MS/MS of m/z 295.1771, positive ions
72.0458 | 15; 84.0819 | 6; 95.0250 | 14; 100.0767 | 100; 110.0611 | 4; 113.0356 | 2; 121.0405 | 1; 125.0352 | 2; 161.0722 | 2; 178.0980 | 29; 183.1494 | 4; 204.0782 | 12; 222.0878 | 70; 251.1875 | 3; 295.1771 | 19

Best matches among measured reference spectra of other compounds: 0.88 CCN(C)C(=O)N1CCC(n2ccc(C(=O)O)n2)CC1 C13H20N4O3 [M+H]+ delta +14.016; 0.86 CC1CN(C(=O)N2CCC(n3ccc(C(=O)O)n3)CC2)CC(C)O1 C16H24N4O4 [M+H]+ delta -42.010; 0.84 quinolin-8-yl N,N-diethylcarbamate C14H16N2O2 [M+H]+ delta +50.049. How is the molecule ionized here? [M+H]+. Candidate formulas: C14H22N4O3 (+2.2 ppm), C12H27N2O4P (-3.5 ppm), C14H30O2S2 (+3.7 ppm), C13H27ClN2O3 (-4.1 ppm), C13H26O7 (+6.7 ppm); 13 CHNOPSFCl formulas within 10 ppm. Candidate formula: C14H22N4O3. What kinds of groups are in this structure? carboxylic acid, urea, piperidine, pyrazole. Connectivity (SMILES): CCN(CC)C(=O)N1CCC(n2ccc(C(=O)O)n2)CC1. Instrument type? Bruker timsTOF Pro 2. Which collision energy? 20/40/60 eV combined. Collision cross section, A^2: 163.4.
